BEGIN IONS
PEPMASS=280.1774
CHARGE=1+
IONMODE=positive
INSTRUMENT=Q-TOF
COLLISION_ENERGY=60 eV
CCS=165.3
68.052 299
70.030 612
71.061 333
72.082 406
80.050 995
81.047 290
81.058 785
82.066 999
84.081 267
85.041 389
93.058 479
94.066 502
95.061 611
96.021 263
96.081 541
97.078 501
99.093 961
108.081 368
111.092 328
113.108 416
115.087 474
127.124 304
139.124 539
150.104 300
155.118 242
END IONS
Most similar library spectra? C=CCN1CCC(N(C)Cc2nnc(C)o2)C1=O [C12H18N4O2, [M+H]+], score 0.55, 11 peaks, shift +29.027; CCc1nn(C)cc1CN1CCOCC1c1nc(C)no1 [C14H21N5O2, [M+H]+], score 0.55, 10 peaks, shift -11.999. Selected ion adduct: [M+H]+. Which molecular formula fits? C13H21N5O2. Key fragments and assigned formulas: 139.124 C8H15N2+; 99.093 C5H11N2+; 96.081 C6H10N+; 95.061 C5H7N2+; 82.066 C5H8N+; 81.058 C5H7N+; 80.050 C5H6N+; 70.030 C3H4NO+. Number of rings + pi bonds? 6. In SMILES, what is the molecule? CCC1C(=O)N(CC)CCN1C(=O)c1cnnn1CC.
